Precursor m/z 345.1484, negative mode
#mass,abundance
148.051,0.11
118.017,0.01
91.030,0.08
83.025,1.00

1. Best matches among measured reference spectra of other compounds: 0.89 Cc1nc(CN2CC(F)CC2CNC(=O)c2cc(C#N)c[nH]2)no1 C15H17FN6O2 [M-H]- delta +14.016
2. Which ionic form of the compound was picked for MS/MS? [M-H]-
3. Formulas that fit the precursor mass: C16H19FN6O2 (+0.9 ppm), C11H20ClFN10 (+3.4 ppm), C12H27FN2O6S (-4.9 ppm), C14H29Cl2FN2O2 (-9.6 ppm); 64 CHNOPSFCl formulas within 10 ppm
4. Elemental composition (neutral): C16H19FN6O2
5. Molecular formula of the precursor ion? C16H18FN6O2-
6. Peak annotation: 148.051 C7H6N3O-; 91.030 C5H3N2-; 83.025 C3H3N2O-
7. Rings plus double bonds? 10
8. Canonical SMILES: Cc1nc(CN2CC(F)CC2CN(C)C(=O)c2cc(C#N)c[nH]2)no1
9. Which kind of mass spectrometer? Bruker timsTOF Pro 2
10. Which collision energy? 40 eV
11. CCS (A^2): 180.0
